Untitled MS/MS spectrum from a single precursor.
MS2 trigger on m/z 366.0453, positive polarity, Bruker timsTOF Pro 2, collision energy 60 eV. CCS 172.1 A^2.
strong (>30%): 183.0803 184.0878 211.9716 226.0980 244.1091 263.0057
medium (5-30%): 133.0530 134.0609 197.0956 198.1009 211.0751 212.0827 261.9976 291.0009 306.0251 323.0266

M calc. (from [M+H]+): 366.0453 - 1.0073 = 365.0380 Da
The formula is C15H16BrN3O3 (+1.4 ppm, RDBE 9).
Breaking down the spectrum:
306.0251 C13H13BrN3O+, loss of C2H4O2
261.9976 C11H9BrN3+, loss of C4H8O3
244.1091 C13H14N3O2+, loss of C2H3BrO
226.0980 C13H12N3O+, loss of C2H5BrO2
212.0827 C12H10N3O+, loss of C3H7BrO2
184.0878 C11H10N3+, loss of C4H7BrO3
Rough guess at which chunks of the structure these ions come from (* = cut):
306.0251 *C1CCn2c(nnc2-c2cc(OC)ccc2Br)C1
226.0980 *c1ccc(OC)cc1-c1nnc2n1CCC(*)C2
Output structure COC(=O)C1CCn2c(nnc2-c2cc(OC)ccc2Br)C1, formula C15H16BrN3O3.
